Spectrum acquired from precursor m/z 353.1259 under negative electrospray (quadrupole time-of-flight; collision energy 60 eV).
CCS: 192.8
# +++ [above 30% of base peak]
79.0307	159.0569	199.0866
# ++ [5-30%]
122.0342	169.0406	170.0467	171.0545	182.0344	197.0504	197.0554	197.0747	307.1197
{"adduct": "[M-H]-", "neutral_mass": "354.1328", "precursor_ion": "C18H17N4O4-", "fragments": "307.1197 C17H15N4O2-; 199.0866 C12H11N2O-; 171.0545 C10H7N2O-; 159.0569 C9H7N2O-; 79.0307 C4H3N2-", "neutral_losses": "CH2O2 (formic acid (or H2O + CO)) to 307.1197", "formula": "C18H18N4O4", "rdbe": "12", "groups": "carboxylic acid, amide, benzene ring, piperidine", "smiles": "c1(C(=O)N2CCCCC2C(=O)O)cccc(NC(=O)c2cnccn2)c1"}
